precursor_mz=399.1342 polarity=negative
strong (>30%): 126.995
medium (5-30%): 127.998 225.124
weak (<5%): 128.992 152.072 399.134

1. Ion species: [M+HCOO]-
2. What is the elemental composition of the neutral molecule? C17H23ClN2O4
3. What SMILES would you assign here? CNC(=O)CC1(O)CCCN(C(=O)CCOc2ccccc2Cl)C1
4. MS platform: Bruker timsTOF Pro 2
5. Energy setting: 20/40/60 eV combined
6. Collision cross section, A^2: 189.6
